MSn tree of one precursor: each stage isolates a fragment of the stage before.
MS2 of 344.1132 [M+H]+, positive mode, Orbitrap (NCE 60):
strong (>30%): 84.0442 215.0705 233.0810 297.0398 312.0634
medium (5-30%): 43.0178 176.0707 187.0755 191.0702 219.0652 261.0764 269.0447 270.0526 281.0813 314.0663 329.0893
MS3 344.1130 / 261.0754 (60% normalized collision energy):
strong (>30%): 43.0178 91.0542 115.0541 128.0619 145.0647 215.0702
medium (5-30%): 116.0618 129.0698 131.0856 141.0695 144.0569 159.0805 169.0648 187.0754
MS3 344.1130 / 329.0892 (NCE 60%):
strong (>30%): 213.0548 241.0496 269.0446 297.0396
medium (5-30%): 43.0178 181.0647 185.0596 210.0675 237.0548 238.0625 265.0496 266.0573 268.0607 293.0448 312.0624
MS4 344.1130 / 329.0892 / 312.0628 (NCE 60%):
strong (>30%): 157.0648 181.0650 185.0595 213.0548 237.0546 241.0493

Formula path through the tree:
C18H18NO6+, minus C4H5NO gives C14H13O5+
C18H18NO6+, minus CH3 gives C17H15NO6+, minus H3N gives C17H12O6+
FORMULA	C18H17NO6
SMILES	O=C1C=C2Oc3c(C(C)=O)c(O)c(C)c(O)c3C2(C)C(=O)C1=C(C)N
NAME	Usenamine A
REPORTED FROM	Dolichousnea longissima
